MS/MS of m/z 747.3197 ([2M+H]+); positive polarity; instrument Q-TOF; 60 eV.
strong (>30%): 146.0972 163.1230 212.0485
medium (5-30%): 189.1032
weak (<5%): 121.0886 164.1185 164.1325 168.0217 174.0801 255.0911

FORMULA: C18H23N5O2S
PRECURSOR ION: C36H47N10O4S2+
FRAGMENTS: 212.0485 C8H10N3O2S+; 189.1032 C11H13N2O+; 164.1185 C9H14N3+; 163.1230 C10H15N2+; 146.0972 C10H12N+; 121.0886 C8H11N+
SMILES: CN1CCN(C(=O)Nc2nnc(C3CCOCC3)s2)Cc2ccccc21
